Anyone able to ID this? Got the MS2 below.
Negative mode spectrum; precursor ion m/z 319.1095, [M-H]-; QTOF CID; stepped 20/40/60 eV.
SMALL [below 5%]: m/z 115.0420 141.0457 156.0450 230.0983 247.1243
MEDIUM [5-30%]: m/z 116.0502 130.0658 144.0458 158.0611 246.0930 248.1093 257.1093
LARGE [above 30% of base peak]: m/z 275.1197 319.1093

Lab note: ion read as [M-H]-, so M = 319.1095 + 1.0073 = 320.1168 Da.
Accurate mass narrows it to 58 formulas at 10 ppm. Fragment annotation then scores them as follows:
C8H21FN4O6S +0.6 ppm, 79%
C10H18FN6O3P +1.8 ppm, 83%
C19H16N2O3 +2.1 ppm, 84%
C11H17F5N2O3 +2.6 ppm, 73%
C9H14F2N8O3 +3.4 ppm, 79%
The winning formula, C19H16N2O3, shows a +2.1 ppm deviation and RDBE 13.
Can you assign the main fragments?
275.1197 C18H15N2O-, loss of carbon dioxide (CO2)
257.1093 C18H13N2-, loss of CH2O3
248.1093 C17H14NO-, loss of C2HNO2
158.0611 C10H8NO-, loss of C9H7NO2
116.0502 C8H6N-, loss of C11H9NO3
Which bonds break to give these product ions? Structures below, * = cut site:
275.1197 *C1Cc2ccccc2CN1C(=O)c1cccc(CC#N)c1
248.1093 *Cc1cccc(C(=O)N2Cc3ccccc3CC2*)c1
116.0502 *c1cccc(CC#N)c1
What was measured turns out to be C(C#N)c1cccc(C(=O)N2Cc3ccccc3CC2C(=O)O)c1, i.e. C19H16N2O3.
